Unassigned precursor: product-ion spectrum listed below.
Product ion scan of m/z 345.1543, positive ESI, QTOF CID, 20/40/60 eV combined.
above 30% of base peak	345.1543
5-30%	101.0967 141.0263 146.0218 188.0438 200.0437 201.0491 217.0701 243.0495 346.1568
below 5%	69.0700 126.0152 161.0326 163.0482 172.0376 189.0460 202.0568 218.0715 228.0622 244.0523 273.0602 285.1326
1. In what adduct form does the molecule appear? [M+H]+
2. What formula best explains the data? C15H19F3N4O2
3. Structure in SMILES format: CCC(C)C(OC)C(=O)NCc1nnc2ccc(C(F)(F)F)cn12
